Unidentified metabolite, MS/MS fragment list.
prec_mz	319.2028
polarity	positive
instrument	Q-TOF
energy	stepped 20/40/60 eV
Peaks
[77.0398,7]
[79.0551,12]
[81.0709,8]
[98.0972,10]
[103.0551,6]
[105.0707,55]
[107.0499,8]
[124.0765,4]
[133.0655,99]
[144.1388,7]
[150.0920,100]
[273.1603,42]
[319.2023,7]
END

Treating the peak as [M+H]+ leaves a neutral of 319.2028 - 1.0073 = 318.1955 Da.
Of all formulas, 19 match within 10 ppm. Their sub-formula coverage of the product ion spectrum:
C11H26N8OS +1.6 ppm, 70%
C18H26N2O3 +3.7 ppm, 100%
C12H27N6O2P +7.0 ppm, 70%
C11H23FN8O2 +8.6 ppm, 70%
C15H28ClFN4 -9.8 ppm, 68%
With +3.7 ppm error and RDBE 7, C18H26N2O3 fits the fragments better than the alternatives.
MS2 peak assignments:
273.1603 C16H21N2O2+, loss of ethanol (C2H6O)
150.0920 C9H12NO+, loss of C9H15NO2
133.0655 C9H9O+, loss of C9H18N2O2
105.0707 C8H9+, loss of C10H18N2O3
79.0551 C6H7+, loss of C12H20N2O3
Formula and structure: C18H26N2O3; CCOC1CC(CCNC(=O)NC2COc3ccccc3C2)C1
